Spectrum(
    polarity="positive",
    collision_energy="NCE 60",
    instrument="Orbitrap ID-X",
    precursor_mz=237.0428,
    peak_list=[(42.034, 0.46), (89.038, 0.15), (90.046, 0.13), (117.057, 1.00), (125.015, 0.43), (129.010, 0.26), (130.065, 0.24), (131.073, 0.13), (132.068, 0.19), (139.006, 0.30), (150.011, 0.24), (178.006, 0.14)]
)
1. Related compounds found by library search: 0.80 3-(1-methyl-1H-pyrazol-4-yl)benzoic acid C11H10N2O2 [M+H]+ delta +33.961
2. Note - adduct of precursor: [M+H]+
3. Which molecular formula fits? C11H9ClN2O2
4. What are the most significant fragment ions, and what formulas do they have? 125.015 C7H6Cl+
5. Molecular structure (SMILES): Cc1nn(-c2ccc(Cl)cc2)cc1C(=O)O
